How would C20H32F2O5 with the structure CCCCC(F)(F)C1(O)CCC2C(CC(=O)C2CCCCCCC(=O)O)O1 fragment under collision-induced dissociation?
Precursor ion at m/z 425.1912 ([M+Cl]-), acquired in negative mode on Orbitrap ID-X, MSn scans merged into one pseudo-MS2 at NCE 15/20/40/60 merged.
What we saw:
HIGH, over 30%: 371.202	389.213
MID, 5 to 30%: 113.097	209.118	331.190	351.196
LOW, up to 5%: 221.118	287.201
